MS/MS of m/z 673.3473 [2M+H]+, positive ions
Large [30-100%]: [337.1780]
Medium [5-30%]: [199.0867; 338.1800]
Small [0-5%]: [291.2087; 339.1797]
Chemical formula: C18H20N6O
Which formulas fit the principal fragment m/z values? 337.1780 C18H21N6O+; 199.0867 C12H11N2O+
Proposed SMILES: Cc1nn(-c2ccccc2)c(C)c1C(=O)N1CCn2c(C)nnc2C1
Putative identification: 3,5-dimethyl-4-{3-methyl-5H,6H,7H,8H-[1,2,4]triazolo[4,3-a]pyrazine-7-carbonyl}-1-phenyl-1H-pyrazole
MS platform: Bruker timsTOF Pro 2
Collision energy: 40 eV
CCS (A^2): 257.2
